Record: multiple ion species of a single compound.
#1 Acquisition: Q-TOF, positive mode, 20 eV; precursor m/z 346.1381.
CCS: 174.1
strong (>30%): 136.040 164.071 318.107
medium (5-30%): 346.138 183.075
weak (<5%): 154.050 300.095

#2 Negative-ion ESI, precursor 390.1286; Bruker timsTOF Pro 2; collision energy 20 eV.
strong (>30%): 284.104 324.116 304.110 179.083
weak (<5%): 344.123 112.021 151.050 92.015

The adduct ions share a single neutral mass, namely 345.1308 from 346.1381 as [M+H]+, 345.1304 from 390.1286 as [M+HCOO]-.
Q: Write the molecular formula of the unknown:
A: C15H18F3N3O3
Q: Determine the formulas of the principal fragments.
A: from the [M+HCOO]- precursor, 344.123 C15H17F3N3O3-, 324.116 C15H16F2N3O3-, 304.110 C15H15FN3O3-, 284.104 C15H14N3O3-, 179.083 C9H11N2O2-
Q: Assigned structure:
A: FC(F)(F)C1CN(C(=O)c2ccc(C)nc2OCC)CC1C(N)=O
